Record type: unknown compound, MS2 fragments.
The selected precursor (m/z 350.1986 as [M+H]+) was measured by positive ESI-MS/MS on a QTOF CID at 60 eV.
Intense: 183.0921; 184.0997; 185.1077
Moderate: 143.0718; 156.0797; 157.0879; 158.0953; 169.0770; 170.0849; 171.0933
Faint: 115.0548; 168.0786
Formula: C20H23N5O
Smiles: Cc1nc2ccccc2c(N2CC(C(N)=O)C(c3cnn(C)c3)C2)c1C
